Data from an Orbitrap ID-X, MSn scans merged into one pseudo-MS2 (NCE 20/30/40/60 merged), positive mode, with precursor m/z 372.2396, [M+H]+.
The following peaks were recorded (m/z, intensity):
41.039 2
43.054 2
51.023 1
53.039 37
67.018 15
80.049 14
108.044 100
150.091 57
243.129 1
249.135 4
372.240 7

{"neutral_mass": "371.2321", "precursor_ion": "C20H30N5O2+", "formula": "C20H29N5O2", "rdbe": "9", "groups": "amide; pyrrolidine; imidazole", "smiles": "CC(=O)NCC1CN(C(=O)c2ccn(C(C)C)c2C)CC1c1cncn1C"}
